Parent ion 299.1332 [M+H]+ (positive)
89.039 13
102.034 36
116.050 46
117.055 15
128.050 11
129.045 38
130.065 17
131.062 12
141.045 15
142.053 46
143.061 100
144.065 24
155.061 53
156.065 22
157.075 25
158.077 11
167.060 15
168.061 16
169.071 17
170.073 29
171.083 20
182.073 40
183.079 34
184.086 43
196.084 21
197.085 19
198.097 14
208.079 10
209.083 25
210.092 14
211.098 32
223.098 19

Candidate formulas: C10H17F3N4O3 (+2.2 ppm), C16H18N4S (+2.4 ppm), C12H18N4O5 (-6.0 ppm), C12H24ClFN2OS (-7.6 ppm), C8H17ClF2N8 (+8.9 ppm); 31 CHNOPSFCl formulas within 10 ppm
Predicted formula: C16H18N4S
Main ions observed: 211.098 C12H11N4+, 184.086 C11H10N3+, 183.079 C11H9N3+, 182.073 C11H8N3+, 170.073 C10H8N3+
Which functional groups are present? thioether, benzene ring, pyrazole, pyrimidine
Structure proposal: Cc1cc2nc(N3CCCSCC3)c3ccccc3n2n1
Instrument: Bruker timsTOF Pro 2
Collision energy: 60 eV
CCS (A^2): 169.2
